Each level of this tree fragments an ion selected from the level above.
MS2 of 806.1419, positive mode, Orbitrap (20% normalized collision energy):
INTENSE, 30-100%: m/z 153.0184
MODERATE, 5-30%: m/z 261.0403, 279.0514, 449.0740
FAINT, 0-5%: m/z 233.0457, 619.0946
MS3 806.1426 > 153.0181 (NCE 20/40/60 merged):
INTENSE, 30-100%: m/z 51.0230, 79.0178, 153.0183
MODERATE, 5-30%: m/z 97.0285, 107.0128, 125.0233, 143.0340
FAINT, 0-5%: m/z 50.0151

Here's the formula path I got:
C34H32NO22+ -(C27H27NO18)-> C7H5O4+
1. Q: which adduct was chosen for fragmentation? [M+NH4]+
2. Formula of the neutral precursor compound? C34H28O22
3. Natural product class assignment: Shikimates and Phenylpropanoids > Phenolic acids (C6-C1) > Gallotannins
4. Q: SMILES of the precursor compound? O=C(OCC1OC(OC(=O)c2cc(O)c(O)c(O)c2)C(O)C(OC(=O)c2cc(O)c(O)c(O)c2)C1OC(=O)c1cc(O)c(O)c(O)c1)c1cc(O)c(O)c(O)c1
5. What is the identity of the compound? 1,3,4,6-Tetragalloylglucose
6. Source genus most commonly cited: Euphorbia
